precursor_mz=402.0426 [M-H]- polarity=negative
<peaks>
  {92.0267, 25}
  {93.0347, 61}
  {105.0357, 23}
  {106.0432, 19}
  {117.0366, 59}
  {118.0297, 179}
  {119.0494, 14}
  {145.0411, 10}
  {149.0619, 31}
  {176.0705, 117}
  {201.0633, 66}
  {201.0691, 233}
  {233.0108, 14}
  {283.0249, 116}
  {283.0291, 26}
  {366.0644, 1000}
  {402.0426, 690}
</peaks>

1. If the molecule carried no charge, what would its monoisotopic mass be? 403.0490
2. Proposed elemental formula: C19H15Cl2N3O3
3. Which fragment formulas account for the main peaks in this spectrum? 366.0644 C19H13ClN3O3-, 283.0249 C15H8ClN2O2-, 176.0705 C10H10NO2-, 118.0297 C7H4NO-, 93.0347 C6H5O-
4. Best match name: N-cyclopropyl-3-{[5-(2,4-dichlorophenyl)-1,3,4-oxadiazol-2-yl]methoxy}benzamide
5. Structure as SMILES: C1CC1NC(=O)c1cccc(OCc2nnc(-c3ccc(Cl)cc3Cl)o2)c1
6. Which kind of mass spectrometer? Bruker timsTOF Pro 2
7. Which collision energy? 20/40/60 eV combined
8. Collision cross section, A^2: 191.7
